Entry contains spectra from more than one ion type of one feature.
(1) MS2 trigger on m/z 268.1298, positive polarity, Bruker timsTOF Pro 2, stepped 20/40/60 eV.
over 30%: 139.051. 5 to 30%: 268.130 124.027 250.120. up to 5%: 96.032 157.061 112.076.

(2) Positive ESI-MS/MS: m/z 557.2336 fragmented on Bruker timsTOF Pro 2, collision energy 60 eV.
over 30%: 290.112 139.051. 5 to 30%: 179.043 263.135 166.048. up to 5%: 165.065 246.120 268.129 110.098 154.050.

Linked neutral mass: 267.1225 from 268.1298 as [M+H]+, 267.1222 from 557.2336 as [2M+Na]+
1. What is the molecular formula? C12H17N3O4
2. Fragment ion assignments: from the [2M+Na]+ precursor, 290.112 C12H17N3NaO4+; 166.048 C6H9NNaO3+; 165.065 C8H9N2O2+; 139.051 C6H7N2O2+
3. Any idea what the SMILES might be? COc1cc(C(=O)N2CCCC(C(=O)O)C2)nn1C
